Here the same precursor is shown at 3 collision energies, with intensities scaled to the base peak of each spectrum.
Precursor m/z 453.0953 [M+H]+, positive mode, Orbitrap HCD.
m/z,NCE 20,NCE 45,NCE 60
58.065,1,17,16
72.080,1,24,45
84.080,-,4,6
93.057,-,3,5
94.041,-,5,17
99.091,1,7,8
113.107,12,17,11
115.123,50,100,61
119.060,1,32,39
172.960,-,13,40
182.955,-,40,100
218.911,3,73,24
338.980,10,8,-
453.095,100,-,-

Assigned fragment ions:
218.911 C6H4BrO2S+; 119.060 C7H7N2+; 115.123 C6H15N2+; 113.107 C6H13N2+; 72.080 C4H10N+; 58.065 C3H8N+
What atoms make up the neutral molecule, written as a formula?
C19H25BrN4O2S
Annotation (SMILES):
CCN1CCN(C(CNS(=O)(=O)c2ccc(Br)cc2)c2cccnc2)CC1
